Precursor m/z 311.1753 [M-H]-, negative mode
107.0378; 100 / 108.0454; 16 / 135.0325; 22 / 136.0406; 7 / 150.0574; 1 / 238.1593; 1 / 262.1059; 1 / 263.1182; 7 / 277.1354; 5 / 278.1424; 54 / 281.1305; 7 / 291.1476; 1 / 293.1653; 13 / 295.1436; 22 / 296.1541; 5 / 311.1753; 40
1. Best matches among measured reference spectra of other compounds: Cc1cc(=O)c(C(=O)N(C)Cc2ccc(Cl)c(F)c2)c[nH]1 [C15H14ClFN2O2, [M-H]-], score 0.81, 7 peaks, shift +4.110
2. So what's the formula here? C19H24N2O2
3. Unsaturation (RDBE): 9
4. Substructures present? amide, benzene ring, pyridine
5. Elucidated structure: Cc1cc(=O)c(C(=O)N(C)Cc2ccc(C(C)(C)C)cc2)c[nH]1
6. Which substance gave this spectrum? N-[(4-tert-butylphenyl)methyl]-N,6-dimethyl-4-oxo-1,4-dihydropyridine-3-carboxamide
7. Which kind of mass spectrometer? Bruker timsTOF Pro 2
8. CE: 40 eV
9. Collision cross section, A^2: 252.8
